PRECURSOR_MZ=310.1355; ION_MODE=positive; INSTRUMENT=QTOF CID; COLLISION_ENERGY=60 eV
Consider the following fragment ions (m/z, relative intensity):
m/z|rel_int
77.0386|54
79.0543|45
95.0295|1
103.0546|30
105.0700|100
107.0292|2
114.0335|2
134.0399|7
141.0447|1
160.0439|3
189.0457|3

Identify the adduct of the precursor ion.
[M+H]+
What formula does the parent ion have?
C18H17FN3O+
Peak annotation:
105.0700 C8H9+, 79.0543 C6H7+, 77.0386 C6H5+
Diagnostic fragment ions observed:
77.0386 = phenyl
Molecular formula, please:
C18H16FN3O
What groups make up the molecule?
amide; benzene ring; pyrazole; aryl fluoride
Q: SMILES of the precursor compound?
Cc1cccc(CNC(=O)c2ccn(-c3ccccc3F)n2)c1
